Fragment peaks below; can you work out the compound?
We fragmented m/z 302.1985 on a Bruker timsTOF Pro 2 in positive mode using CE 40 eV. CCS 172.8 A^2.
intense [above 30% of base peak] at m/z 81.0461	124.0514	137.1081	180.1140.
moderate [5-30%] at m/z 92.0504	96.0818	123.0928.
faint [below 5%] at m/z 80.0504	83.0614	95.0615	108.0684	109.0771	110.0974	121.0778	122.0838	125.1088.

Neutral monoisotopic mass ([M+H]+): 302.1985 - 1.0073 = 301.1912 Da
My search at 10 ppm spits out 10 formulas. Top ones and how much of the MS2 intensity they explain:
C13H24FN5O2 -0.6 ppm, 100%
C14H28N3O2P -2.3 ppm, 100%
C16H23N5O +3.2 ppm, 100%
Coverage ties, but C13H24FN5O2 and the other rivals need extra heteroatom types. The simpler C16H23N5O is right (+3.2 ppm; RDBE 8).
Fragment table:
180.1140 C9H14N3O+, loss of C7H10N2
137.1081 C8H13N2+, loss of C8H11N3O
124.0514 C5H6N3O+, loss of C11H18N2
123.0928 C7H11N2+, loss of C9H13N3O
92.0504 C6H6N+, loss of C10H18N4O
81.0461 C4H5N2+, loss of C12H19N3O
80.0504 C5H6N+, loss of C11H18N4O
These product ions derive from CN(Cc1ccncc1)C(=O)NCc1nccn1CC(C)C, molecular formula C16H23N5O.
